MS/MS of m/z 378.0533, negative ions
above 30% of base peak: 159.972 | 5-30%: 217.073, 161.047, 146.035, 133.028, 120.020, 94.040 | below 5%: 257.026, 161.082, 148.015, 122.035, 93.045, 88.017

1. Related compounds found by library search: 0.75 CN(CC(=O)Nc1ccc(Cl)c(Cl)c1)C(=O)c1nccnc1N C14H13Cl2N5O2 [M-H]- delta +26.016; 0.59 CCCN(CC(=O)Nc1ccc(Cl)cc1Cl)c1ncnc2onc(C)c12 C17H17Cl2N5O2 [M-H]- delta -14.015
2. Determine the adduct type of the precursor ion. [M-H]-
3. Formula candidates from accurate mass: C16H15Cl2N5O2 (+0.8 ppm), C16H17ClF3NO2S (-3.9 ppm), C10H17Cl2F2N5O4 (-5.2 ppm); 158 CHNOPSFCl formulas within 10 ppm
4. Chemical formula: C16H15Cl2N5O2
5. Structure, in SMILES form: Nc1nccnc1C(=O)N1CCCC1C(=O)Nc1cc(Cl)cc(Cl)c1
6. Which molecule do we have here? 1-(3-aminopyrazine-2-carbonyl)-N-(3,5-dichlorophenyl)pyrrolidine-2-carboxamide
7. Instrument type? Bruker timsTOF Pro 2
8. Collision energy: 60 eV
9. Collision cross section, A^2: 197.0
